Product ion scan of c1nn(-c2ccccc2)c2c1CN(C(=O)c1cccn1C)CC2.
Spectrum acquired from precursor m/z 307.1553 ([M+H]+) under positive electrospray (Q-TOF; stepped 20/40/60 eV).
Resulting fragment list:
108.045 / 27
144.081 / 5
154.066 / 4
171.092 / 8
182.084 / 8
183.093 / 28
307.156 / 100
Ion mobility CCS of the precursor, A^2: 176.6
